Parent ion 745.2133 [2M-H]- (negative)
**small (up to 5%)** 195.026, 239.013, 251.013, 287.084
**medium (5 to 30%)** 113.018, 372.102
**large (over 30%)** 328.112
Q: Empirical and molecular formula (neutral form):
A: C18H19N3O4S
Q: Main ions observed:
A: 372.102 C18H18N3O4S-; 251.013 C10H7N2O4S-; 113.018 C4H5N2S-
Q: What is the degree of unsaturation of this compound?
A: 11
Q: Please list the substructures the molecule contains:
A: carboxylic acid; amide; lactam; benzene ring; thiazole
Q: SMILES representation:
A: Cc1cccc(N2CC(C(=O)NCc3nc(C(=O)O)cs3)CC2=O)c1C
Q: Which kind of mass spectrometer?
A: Bruker timsTOF Pro 2
Q: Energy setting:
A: 40 eV
Q: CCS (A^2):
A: 266.6
